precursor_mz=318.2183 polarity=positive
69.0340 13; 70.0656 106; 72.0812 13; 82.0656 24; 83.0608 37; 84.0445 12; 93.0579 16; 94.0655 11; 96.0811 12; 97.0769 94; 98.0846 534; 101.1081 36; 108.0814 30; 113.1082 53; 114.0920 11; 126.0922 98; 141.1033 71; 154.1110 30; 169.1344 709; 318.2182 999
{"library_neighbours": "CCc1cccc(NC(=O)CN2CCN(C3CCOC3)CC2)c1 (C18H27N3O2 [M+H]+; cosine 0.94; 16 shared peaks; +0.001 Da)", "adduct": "[M+H]+", "candidate_formulas": "C18H27N3O2 (+2.2 ppm), C8H25F2N9O2 (+3.5 ppm), C11H24FN9O (+7.1 ppm); 13 CHNOPSFCl formulas within 10 ppm", "formula": "C18H27N3O2", "groups": "amide, tertiary amine, benzene ring, piperazine", "smiles": "Cc1ccc(C)c(NC(=O)CN2CCN(C3CCOC3)CC2)c1", "instrument": "Bruker timsTOF Pro 2", "collision_energy": "20/40/60 eV combined", "ccs": "180.1"}
